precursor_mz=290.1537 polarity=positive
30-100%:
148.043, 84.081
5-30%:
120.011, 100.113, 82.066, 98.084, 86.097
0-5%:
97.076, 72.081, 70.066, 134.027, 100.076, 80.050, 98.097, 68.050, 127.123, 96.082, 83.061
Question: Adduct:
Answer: [M+H]+
Question: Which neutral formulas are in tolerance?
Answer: C12H23N3O3S (+1.4 ppm), C9H21F2N3O5 (+5.2 ppm), C12H23F4NS (-8.0 ppm), C12H20FN3O4 (+9.1 ppm); 19 CHNOPSFCl formulas within 10 ppm
Question: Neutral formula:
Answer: C12H23N3O3S
Question: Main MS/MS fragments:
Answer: 148.043 C5H10NO2S+, 120.011 C3H6NO2S+, 84.081 C5H10N+
Question: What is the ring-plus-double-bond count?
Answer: 3
Question: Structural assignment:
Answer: CCC1C(=O)NCCCN1CCN1CCCS1(=O)=O
Question: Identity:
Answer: 2-{2-[(2S)-2-ethyl-3-oxo-1,4-diazepan-1-yl]ethyl}-1lambda6,2-thiazolidine-1,1-dione
Question: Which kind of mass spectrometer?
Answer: Bruker timsTOF Pro 2
Question: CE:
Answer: 60 eV
Question: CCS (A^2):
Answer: 162.3
